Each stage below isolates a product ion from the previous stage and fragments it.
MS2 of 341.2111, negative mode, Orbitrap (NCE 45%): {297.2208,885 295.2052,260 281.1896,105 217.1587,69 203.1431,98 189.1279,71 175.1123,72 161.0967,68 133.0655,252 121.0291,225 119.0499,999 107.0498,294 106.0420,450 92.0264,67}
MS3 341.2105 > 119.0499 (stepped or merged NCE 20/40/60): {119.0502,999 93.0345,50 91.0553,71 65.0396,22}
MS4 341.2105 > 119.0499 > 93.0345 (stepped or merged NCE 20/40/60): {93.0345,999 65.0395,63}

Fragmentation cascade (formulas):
C22H29O3- -(C14H22O2)-> C8H7O- -(C2H2)-> C6H5O-
ADDUCT: [M-H]-
FORMULA: C22H30O3
CLASS: Benzoic acids and derivatives
SMILES: C=CCC=CCC=CCCCCCCCc1cccc(O)c1C(=O)O
NAME: 2-Hydroxy-6-pentadeca-8,11,14-trienylbenzoic acid
MAIN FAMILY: Anacardiaceae
